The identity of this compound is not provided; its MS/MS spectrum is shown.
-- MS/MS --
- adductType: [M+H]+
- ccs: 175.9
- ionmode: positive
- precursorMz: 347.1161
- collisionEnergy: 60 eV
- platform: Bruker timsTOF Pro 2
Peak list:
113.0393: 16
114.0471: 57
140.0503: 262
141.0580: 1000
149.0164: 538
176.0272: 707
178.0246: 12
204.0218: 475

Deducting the [M+H]+ adduct from the precursor gives 347.1161 - 1.0073 = 346.1088 Da.
Taking C18H19ClN2O3 from the 90 candidates at 10 ppm (+1.2 ppm error, RDBE 10).
So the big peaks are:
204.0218 C11H7ClNO+, loss of C7H13NO2
176.0272 C10H7ClN+, loss of C8H13NO3
141.0580 C10H7N+, loss of C8H13ClNO3
140.0503 C10H6N+, loss of C8H14ClNO3
The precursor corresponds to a C18H19ClN2O3 species with structure Cc1ccc2cc(Cl)cc(C(=O)N3CCCCC3CC(=O)O)c2n1.
